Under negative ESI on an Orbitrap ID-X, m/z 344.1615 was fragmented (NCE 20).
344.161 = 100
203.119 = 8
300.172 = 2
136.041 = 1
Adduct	[M-H]-
Formula	C18H23N3O4
Smiles	O=C(O)c1ccc(NC(=O)C2CCN(C(=O)N3CCCC3)CC2)cc1
